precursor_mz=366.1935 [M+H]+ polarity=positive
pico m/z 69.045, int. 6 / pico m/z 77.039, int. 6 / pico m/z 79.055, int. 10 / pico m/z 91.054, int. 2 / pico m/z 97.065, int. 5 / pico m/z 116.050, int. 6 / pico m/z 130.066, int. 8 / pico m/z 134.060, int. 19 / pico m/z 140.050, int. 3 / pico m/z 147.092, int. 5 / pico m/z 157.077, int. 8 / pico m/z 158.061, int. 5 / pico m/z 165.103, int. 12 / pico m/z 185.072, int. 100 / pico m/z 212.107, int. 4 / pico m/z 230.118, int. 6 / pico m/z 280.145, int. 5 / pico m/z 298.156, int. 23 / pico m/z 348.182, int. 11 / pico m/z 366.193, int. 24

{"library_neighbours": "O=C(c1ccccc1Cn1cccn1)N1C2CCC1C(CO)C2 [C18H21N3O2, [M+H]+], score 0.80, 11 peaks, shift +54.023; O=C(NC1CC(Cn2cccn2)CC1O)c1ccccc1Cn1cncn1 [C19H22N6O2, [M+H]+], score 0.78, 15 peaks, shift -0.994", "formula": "C20H23N5O2", "fragments": "348.182 C20H22N5O+, 298.156 C17H20N3O2+, 185.072 C11H9N2O+, 165.103 C9H13N2O+, 157.077 C10H9N2+, 134.060 C8H8NO+, 130.066 C9H8N+, 79.055 C6H7+", "neutral_losses": "H2O (water) to 348.182", "groups": "amide; alcohol; benzene ring; pyrazole", "name": "rac-N-[(1R,2R)-2-hydroxy-4-[(1H-pyrazol-1-yl)methyl]cyclopentyl]-2-[(1H-pyrazol-1-yl)methyl]benzamide", "smiles": "O=C(NC1CC(Cn2cccn2)CC1O)c1ccccc1Cn1cccn1", "instrument": "Bruker timsTOF Pro 2", "collision_energy": "stepped 20/40/60 eV", "ccs": "189.5"}
